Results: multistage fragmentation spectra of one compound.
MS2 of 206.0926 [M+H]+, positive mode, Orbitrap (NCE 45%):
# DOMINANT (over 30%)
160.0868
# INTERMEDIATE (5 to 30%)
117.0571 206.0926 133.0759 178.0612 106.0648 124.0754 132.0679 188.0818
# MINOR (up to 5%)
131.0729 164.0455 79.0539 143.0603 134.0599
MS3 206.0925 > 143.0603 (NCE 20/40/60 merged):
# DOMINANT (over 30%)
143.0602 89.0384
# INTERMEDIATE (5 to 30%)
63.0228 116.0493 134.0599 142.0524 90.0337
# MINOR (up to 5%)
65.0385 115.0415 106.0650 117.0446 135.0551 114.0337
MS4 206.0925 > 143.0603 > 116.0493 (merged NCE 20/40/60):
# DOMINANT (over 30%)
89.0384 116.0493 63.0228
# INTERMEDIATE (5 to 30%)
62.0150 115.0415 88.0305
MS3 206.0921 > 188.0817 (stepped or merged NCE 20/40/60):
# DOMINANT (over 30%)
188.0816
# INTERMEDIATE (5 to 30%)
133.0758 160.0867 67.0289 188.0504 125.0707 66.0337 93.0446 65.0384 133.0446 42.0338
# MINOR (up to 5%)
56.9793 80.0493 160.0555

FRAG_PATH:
C10H12N3O2+ -(CH5NO2)-> C9H7N2+ -(CHN)-> C8H6N+
C10H12N3O2+ -(H2O)-> C10H10N3O+
{"formula": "C10H11N3O2", "smiles": "Cc1cnc2c(c1)c(C)nn2CC(=O)O"}
